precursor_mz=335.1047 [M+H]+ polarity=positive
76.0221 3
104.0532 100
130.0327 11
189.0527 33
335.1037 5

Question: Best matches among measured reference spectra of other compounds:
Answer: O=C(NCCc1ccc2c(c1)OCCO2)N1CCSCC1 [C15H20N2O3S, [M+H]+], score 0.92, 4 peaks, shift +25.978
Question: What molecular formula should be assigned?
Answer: C14H17F3N2O2S
Question: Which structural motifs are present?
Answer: methoxy; urea; thioether; benzene ring; trifluoromethyl
Question: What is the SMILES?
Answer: COc1ccc(C(NC(=O)N2CCSCC2)C(F)(F)F)cc1
Question: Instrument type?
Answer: Bruker timsTOF Pro 2
Question: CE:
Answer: 20 eV
Question: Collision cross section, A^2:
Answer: 172.0
